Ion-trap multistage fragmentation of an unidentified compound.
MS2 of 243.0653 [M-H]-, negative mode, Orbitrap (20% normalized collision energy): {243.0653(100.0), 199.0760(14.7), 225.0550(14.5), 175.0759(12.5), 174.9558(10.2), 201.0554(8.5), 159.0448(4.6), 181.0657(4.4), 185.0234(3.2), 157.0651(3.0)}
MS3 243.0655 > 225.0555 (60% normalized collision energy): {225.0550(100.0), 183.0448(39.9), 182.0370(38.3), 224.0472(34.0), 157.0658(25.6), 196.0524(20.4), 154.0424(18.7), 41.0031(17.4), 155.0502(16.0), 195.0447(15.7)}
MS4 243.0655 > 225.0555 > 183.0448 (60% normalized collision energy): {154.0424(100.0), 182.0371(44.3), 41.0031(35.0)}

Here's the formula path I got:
C14H11O4- -(H2O)-> C14H9O3- -(C2H2O)-> C12H7O2-
{"formula": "C14H12O4", "smiles": "Oc1cc(O)cc(C=Cc2ccc(O)cc2O)c1", "name": "Oxyresveratrol"}
